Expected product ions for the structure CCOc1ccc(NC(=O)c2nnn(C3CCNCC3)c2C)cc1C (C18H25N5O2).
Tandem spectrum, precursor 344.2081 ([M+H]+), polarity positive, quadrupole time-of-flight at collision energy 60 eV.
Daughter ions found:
over 30% at m/z 82.0653; 84.0808; 122.0602; 136.0759; 146.0608; 147.0678; 149.0479; 160.0762; 161.0738; 162.0872.
5 to 30% at m/z 72.0809; 108.0815; 132.0804; 144.0805; 164.0704; 189.0663.
CCS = 203.5
